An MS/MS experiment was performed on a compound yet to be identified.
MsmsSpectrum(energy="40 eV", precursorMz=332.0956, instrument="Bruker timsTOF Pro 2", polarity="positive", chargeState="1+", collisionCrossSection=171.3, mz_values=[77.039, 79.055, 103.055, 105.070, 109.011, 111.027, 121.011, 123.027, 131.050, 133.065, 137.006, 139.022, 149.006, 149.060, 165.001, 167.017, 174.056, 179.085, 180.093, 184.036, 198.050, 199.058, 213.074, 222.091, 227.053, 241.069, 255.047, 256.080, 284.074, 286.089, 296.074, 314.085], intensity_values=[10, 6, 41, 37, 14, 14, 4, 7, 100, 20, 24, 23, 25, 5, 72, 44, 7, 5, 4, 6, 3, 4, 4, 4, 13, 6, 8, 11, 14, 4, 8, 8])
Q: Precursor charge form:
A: [M+H]+
Q: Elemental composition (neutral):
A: C17H17NO4S
Q: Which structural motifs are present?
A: carboxylic acid, amide, benzene ring, thiophene
Q: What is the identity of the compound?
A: 3-[2-({4H,6H,7H-thieno[3,2-c]pyran-2-yl}formamido)ethyl]benzoic acid
Q: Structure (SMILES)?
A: O=C(O)c1cccc(CCNC(=O)c2cc3c(s2)CCOC3)c1
